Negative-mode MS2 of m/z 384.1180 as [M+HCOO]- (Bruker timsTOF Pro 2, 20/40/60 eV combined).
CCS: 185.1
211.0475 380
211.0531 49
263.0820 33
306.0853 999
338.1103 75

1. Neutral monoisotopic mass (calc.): 339.1195
2. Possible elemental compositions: C16H16F3N3O2 (+1.0 ppm), C11H14FN9O3 (-1.7 ppm), C12H26N3O2PS2 (-1.8 ppm), C15H21ClF3NO2 (-4.4 ppm); 65 CHNOPSFCl formulas within 10 ppm
3. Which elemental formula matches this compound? C16H16F3N3O2
4. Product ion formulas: 338.1103 C16H15F3N3O2-, 306.0853 C15H11F3N3O-, 211.0475 C10H6F3N2-
5. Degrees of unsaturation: 9
6. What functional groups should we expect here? amide; methoxy; benzene ring; pyridine; pyrrolidine; trifluoromethyl
7. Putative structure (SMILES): COC1CC(C(N)=O)N(c2ccnc3cc(C(F)(F)F)ccc23)C1
8. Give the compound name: (2S,4S)-4-methoxy-1-[7-(trifluoromethyl)quinolin-4-yl]pyrrolidine-2-carboxamide
